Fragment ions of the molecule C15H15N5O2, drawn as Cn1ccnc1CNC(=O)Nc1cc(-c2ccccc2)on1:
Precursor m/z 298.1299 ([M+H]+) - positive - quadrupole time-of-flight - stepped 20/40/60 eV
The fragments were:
[(95.0605 999) [C5H7N2+] (138.0667 516) [C6H8N3O+] (298.1300 188) [C15H16N5O2+] (112.0872 152) [C5H10N3+] (187.0508 104) [C10H7N2O2+] (161.0713 84) [C9H9N2O+] (116.0498 44) [C8H6N+] (91.0542 30) (69.9923 25) (117.0570 22) [C8H7N+] (105.0337 21)]
